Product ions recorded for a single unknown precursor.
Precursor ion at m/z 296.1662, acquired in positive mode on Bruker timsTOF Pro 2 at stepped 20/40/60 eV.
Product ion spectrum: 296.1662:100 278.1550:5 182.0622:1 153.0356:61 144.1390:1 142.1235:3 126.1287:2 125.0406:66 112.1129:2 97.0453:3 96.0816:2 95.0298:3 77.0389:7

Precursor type [M+H]+; M(neutral) = 296.1662 - 1.0073 = 295.1589 Da.
At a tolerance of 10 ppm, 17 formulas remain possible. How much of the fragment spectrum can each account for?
C9H22FN7OS -0.5 ppm, 51%
C16H22FNO3 +1.9 ppm, 100%
C12H21N7S +3.4 ppm, 51%
C19H21NO2 +5.7 ppm, 96%
C14H22ClN5 +8.6 ppm, 51%
m/z 95.0298: C6H4F+ (C16H22FNO3); unassigned (C19H21NO2).
Highest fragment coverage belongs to C16H22FNO3, which deviates by +1.9 ppm and has RDBE 6.
Fragment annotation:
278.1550 C16H21FNO2+, loss of water (H2O)
153.0356 C8H6FO2+, loss of C8H17NO
142.1235 C8H16NO+, loss of C8H7FO2
125.0406 C7H6FO+, loss of C9H17NO2
97.0453 C6H6F+, loss of C10H17NO3
95.0298 C6H4F+, loss of C10H19NO3
77.0389 C6H5+, loss of C10H18FNO3; phenyl
Likely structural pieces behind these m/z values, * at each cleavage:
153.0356 *Cc1ccc(C(=O)O)cc1F
142.1235 *N1CCC(CO)(CCC)C1
125.0406 *C(=O)c1ccc(*)c(F)c1
97.0453 *c1ccc(*)c(F)c1
On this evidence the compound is 3-fluoro-4-{[3-(hydroxymethyl)-3-propylpyrrolidin-1-yl]methyl}benzoic acid (C16H22FNO3), SMILES CCCC1(CO)CCN(Cc2ccc(C(=O)O)cc2F)C1.
